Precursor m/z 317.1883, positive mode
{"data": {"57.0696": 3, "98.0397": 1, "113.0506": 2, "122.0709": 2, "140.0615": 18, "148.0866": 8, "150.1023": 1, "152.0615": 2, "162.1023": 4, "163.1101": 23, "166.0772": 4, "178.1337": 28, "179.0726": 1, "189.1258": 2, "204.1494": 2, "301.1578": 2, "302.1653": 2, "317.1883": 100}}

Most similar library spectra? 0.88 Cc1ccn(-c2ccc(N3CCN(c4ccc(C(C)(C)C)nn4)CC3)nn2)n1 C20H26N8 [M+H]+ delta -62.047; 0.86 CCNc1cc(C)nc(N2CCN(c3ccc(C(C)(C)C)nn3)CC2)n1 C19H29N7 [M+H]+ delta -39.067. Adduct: [M+H]+. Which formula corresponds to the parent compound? C16H21FN6. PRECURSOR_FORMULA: C16H22FN6+. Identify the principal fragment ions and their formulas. 178.1337 C10H16N3+; 166.0772 C8H9FN3+; 162.1023 C9H12N3+; 148.0866 C8H10N3+; 140.0615 C6H7FN3+; 57.0696 C4H9+. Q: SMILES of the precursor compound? CC(C)(C)c1ccc(N2CCN(c3ncc(F)cn3)CC2)nn1. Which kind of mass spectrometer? Orbitrap ID-X. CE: NCE 20/60 merged.
